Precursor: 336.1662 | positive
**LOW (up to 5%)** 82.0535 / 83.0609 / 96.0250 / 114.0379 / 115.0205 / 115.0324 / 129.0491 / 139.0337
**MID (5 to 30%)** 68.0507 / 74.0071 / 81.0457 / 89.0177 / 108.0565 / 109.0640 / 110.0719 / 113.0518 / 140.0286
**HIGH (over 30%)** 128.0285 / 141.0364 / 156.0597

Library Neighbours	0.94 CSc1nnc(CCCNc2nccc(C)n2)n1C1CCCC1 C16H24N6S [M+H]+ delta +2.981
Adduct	[M+H]+
Candidate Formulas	C15H21N5O4 (-1.3 ppm), C16H22FN5S (+2.8 ppm), C9H23F2N5O6 (-8.1 ppm); 31 CHNOPSFCl formulas within 10 ppm
Formula	C16H22FN5S
Groups	thioether, pyridine, aryl fluoride
Smiles	CSc1nnc(CCCNc2ncccc2F)n1C1CCCC1
Name	N-{3-[4-cyclopentyl-5-(methylsulfanyl)-4H-1,2,4-triazol-3-yl]propyl}-3-fluoropyridin-2-amine
Instrument	Bruker timsTOF Pro 2
Collision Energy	60 eV
Ccs	178.2
